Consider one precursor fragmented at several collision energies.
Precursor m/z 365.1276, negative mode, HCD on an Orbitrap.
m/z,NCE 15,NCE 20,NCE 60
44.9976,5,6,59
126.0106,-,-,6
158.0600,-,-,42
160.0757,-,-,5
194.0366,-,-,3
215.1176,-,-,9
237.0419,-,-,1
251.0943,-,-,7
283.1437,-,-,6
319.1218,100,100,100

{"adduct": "[M+HCOO]-", "fragments": "319.1218 C17H20ClN2O2-", "formula": "C17H21ClN2O2", "smiles": "O=C(NC1CCCCC1)c1cc(NC(=O)C2CC2)ccc1Cl", "name": "2-chloro-N-cyclohexyl-5-[(cyclopropylcarbonyl)amino]benzamide"}
